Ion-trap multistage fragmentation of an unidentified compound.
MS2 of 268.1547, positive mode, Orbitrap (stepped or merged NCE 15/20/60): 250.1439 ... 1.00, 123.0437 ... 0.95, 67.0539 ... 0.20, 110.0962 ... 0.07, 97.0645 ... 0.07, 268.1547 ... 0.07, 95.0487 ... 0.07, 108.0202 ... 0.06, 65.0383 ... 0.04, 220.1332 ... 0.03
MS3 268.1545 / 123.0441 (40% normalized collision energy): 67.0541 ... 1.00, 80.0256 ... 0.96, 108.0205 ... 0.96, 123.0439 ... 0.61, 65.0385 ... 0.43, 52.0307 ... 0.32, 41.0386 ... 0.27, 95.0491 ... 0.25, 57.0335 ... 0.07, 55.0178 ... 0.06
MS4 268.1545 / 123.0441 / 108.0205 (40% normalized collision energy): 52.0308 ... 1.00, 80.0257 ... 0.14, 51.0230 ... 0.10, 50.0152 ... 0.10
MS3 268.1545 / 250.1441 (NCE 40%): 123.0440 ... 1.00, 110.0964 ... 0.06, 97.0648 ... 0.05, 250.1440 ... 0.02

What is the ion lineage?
C14H22NO4+, minus C7H15NO2 gives C7H7O2+, minus CH3 gives C6H4O2+
C14H22NO4+, minus H2O gives C14H20NO3+
Question: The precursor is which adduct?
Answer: [M+H]+
Question: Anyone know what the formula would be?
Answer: C14H21NO4
Question: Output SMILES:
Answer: CCc1occc1C(=O)N(C)CC1(O)CCOCC1
